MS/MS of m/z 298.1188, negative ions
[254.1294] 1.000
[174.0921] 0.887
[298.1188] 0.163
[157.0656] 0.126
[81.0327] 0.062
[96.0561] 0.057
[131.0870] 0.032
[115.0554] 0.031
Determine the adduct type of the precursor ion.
[M-H]-
Neutral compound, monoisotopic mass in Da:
299.1270
What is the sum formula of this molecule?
C16H17N3O3
Fragment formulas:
254.1294 C15H16N3O-, 174.0921 C11H12NO-, 157.0656 C11H9O-, 131.0870 C10H11-, 115.0554 C9H7-, 96.0561 C4H6N3-
Substructure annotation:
carboxylic acid; amide; benzene ring; pyrazole
What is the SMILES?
Cc1ccccc1C1CC1C(=O)Nc1ccn(CC(=O)O)n1
Proposed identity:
2-{3-[2-(2-methylphenyl)cyclopropaneamido]-1H-pyrazol-1-yl}acetic acid
Which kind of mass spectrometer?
Bruker timsTOF Pro 2
Collision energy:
stepped 20/40/60 eV
Collision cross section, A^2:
176.1
